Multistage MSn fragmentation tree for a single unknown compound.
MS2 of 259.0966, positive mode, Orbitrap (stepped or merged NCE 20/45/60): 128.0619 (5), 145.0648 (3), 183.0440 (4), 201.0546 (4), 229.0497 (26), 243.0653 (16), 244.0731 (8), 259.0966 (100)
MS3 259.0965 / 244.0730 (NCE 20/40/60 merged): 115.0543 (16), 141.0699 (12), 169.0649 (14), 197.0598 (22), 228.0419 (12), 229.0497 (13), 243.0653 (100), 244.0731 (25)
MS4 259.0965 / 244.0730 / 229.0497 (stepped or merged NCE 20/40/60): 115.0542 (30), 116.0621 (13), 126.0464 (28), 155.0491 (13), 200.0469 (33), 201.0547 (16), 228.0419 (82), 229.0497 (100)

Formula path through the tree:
C15H15O4+, minus CH3 gives C14H12O4+, minus CH3 gives C13H9O4+
1. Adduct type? [M+H]+
2. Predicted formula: C15H14O4
3. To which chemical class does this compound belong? Pyranocoumarins
4. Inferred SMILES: COc1c2c(cc3ccc(=O)oc13)C=CC(C)(C)O2
5. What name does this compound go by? Luvangetin
